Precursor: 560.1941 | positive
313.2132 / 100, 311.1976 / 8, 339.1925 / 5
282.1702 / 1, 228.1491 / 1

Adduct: [M+H]+
Neutral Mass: 559.1865
Formula: C26H31Cl2N7O3
Precursor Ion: C26H32Cl2N7O3+
Fragments: 339.1925 C18H23N6O+; 313.2132 C17H25N6+; 311.1976 C17H23N6+
Class: Piperazines
Smiles: CCN1CCN(c2ccc(Nc3cc(N(C)C(=O)Nc4c(Cl)c(OC)cc(OC)c4Cl)ncn3)cc2)CC1
Name: Infigratinib
Instrument: Orbitrap ID-X
Collision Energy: NCE 30
